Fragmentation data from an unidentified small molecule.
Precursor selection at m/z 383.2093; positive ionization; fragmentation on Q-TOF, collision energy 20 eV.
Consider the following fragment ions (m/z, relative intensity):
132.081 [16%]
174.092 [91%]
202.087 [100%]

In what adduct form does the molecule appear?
[M+H]+
Proposed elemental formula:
C21H26N4O3
Output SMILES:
CC(=O)N1Cc2ccccc2CC1C(=O)N1CCN(Cc2cc(C)no2)CC1
